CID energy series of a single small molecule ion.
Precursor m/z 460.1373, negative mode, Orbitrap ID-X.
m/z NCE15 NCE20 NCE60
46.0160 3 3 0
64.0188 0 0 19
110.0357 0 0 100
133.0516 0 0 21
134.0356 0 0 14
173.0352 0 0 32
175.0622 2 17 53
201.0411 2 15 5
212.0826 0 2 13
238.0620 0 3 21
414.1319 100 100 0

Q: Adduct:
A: [M+HCOO]-
Q: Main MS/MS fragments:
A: 414.1319 C21H16N7O3-, 238.0620 C13H8N3O2-, 212.0826 C12H10N3O-, 201.0411 C9H5N4O2-, 175.0622 C8H7N4O-, 133.0516 C6H5N4-, 64.0188 C4H2N-
Q: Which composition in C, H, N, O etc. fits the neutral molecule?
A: C21H17N7O3
Q: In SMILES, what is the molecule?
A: Cc1c(C(=O)Nc2cccc(C(=O)Nc3ccncc3)c2)cnn1-c1ccc(=O)[nH]n1
